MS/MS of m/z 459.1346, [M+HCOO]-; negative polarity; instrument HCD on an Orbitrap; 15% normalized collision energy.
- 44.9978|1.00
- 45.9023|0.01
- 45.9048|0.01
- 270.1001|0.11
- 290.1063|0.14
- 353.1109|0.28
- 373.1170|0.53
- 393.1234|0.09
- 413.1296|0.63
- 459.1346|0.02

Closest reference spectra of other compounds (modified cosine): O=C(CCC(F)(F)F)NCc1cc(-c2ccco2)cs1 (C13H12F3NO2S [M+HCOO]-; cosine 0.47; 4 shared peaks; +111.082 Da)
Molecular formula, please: C17H20F6N2O3
Deduce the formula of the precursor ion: C18H21F6N2O5-
Label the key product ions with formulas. 413.1296 C17H19F6N2O3-; 393.1234 C17H18F5N2O3-; 373.1170 C17H17F4N2O3-; 353.1109 C17H16F3N2O3-
Neutral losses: CH2O2 (formic acid from the adduct) to 413.1296
Predicted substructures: amide; secondary amine; benzene ring; piperidine; trifluoromethyl
Deduced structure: O=C(NCC1CCCCN1)c1cc(OCC(F)(F)F)ccc1OCC(F)(F)F
Exam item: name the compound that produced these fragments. flecainide
